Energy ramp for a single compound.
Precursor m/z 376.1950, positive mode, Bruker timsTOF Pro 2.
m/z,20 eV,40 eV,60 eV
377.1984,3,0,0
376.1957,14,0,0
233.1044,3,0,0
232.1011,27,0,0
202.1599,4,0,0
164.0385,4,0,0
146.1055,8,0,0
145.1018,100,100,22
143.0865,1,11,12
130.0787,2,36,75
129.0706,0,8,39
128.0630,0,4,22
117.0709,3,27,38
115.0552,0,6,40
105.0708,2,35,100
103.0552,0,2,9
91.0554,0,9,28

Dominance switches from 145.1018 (C11H13+) to 105.0708 (C8H9+) across the collision energy range.
{"adduct": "[M+H]+", "fragments": "232.1011 C10H18NO3S+, 145.1018 C11H13+, 143.0865 C11H11+, 130.0787 C10H10+, 129.0706 C10H9+, 128.0630 C10H8+, 117.0709 C9H9+, 115.0552 C9H7+", "formula": "C21H29NO3S", "name": "2-(cyclopentanesulfonyl)-N-cyclopropyl-N-[3-(2-methylphenyl)cyclobutyl]acetamide", "smiles": "C1(N(C(=O)CS(=O)(=O)C2CCCC2)C2CC(c3ccccc3C)C2)CC1"}
